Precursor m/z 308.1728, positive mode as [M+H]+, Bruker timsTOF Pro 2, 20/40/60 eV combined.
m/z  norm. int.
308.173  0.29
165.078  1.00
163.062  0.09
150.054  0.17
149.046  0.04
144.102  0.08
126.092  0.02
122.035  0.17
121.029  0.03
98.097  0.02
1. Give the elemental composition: C14H21N5O3
2. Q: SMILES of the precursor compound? C1(C(=O)O)CC(C)CN(C(=O)Nc2cnc(N(C)C)nc2)C1
